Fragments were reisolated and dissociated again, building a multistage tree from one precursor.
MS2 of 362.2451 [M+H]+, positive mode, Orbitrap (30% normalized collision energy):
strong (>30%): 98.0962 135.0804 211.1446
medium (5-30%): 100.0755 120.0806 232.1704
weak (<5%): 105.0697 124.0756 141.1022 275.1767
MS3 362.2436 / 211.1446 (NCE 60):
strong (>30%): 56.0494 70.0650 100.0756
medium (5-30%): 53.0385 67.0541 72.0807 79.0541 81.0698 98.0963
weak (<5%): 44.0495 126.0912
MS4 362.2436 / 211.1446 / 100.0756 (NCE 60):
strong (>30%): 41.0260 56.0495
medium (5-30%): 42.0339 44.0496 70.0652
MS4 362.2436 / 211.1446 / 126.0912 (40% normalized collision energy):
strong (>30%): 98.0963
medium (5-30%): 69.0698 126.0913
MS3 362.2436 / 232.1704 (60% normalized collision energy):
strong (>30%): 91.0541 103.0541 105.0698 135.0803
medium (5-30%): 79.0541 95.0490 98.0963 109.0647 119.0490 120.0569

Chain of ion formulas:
C20H32N3O3+, minus C9H13NO gives C11H19N2O2+, minus C6H9NO gives C5H10NO+
C20H32N3O3+, minus C9H13NO gives C11H19N2O2+, minus C4H7NO gives C7H12NO+
1. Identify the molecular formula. C20H31N3O3
2. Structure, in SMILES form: COCc1ccc(CNC(=O)N2CCC(CN3CCOCC3)CC2)cc1
3. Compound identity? N-{[4-(methoxymethyl)phenyl]methyl}-4-[(morpholin-4-yl)methyl]piperidine-1-carboxamide
